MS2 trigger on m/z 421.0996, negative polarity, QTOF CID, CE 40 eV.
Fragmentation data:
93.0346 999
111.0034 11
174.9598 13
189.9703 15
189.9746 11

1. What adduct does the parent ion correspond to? [M-H]-
2. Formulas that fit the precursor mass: C20H23ClN2O4S (+0.4 ppm), C19H23N2O5PS (+0.8 ppm), C13H24ClFN2O10 (-8.2 ppm); 252 CHNOPSFCl formulas within 10 ppm
3. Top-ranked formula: C20H23ClN2O4S
4. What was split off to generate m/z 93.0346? C14H17ClN2O3S
5. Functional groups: amide, sulfonamide, benzene ring, piperidine, aryl chloride
6. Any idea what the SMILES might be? O=C(NCCOc1ccccc1)C1CCN(S(=O)(=O)c2ccc(Cl)cc2)CC1
